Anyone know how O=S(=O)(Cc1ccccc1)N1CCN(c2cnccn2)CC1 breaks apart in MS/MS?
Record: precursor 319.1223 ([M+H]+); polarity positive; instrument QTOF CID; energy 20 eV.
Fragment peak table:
91.0551:46 (C7H7+)
163.0988:13 (C8H11N4+)
255.1612:45
319.1231:100 (C15H19N4O2S+)
Ion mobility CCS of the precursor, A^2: 170.1
